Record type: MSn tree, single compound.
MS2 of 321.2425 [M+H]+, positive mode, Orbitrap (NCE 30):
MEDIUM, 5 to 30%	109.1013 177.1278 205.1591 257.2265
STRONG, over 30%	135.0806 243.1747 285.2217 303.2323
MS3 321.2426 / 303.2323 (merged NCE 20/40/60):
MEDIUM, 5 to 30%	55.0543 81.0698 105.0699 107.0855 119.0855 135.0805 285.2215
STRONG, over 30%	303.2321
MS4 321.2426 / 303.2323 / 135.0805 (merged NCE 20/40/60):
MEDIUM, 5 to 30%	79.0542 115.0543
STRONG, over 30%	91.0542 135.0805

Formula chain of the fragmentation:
C20H33O3+, minus H2O gives C20H31O2+, minus C11H20O gives C9H11O+
1. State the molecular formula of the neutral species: C20H32O3
2. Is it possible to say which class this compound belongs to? Lipids and lipid-like molecules > Prenol lipids > Diterpenoids
3. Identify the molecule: DITERPENE DERIV 329
4. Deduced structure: C1=C(C)C2(C)CCC(C)C(C)(CCC(C)CC(=O)O)C2CC1=O
5. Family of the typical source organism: Asteraceae
